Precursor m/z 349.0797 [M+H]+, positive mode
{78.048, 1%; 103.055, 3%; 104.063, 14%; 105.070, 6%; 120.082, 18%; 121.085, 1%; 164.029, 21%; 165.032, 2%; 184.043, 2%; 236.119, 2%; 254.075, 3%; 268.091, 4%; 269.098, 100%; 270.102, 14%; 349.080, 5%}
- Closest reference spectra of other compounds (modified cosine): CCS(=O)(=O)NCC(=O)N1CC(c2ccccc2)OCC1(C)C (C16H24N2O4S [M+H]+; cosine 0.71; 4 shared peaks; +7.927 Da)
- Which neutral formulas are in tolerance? C15H16N4O2S2 (+2.7 ppm), C15H19ClFO4P (+8.8 ppm), C9H12F4N4O6 (+9.0 ppm); 119 CHNOPSFCl formulas within 10 ppm
- Formula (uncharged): C15H16N4O2S2
- Assigned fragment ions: 269.098 C15H15N3S+, 268.091 C15H14N3S+, 164.029 C7H6N3S+, 120.082 C8H10N+, 104.063 C8H8+
- Moieties: sulfonamide; benzene ring; thiophene; pyrimidine
- Best-matching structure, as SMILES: C(c1cccc(CS(N)(=O)=O)c1)N(C)c1ncnc2ccsc12
- MS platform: Bruker timsTOF Pro 2
- Which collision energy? 40 eV
- CCS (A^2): 169.8
